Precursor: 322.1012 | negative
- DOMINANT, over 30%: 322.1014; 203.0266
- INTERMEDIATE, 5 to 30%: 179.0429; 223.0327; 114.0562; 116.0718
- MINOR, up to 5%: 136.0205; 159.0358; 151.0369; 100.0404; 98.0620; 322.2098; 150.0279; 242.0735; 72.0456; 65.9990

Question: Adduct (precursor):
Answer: [M-H]-
Question: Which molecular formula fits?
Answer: C15H15F2N3O3
Question: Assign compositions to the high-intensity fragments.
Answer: 223.0327 C10H5F2N2O2-; 203.0266 C10H4FN2O2-; 179.0429 C9H5F2N2-; 159.0358 C9H4FN2-; 116.0718 C5H10NO2-; 114.0562 C5H8NO2-
Question: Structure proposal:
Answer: CC(=O)NCC(C)OC(=O)c1c[nH]nc1-c1c(F)cccc1F
Question: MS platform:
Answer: Bruker timsTOF Pro 2
Question: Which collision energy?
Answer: 20/40/60 eV combined
Question: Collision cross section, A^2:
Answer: 170.7
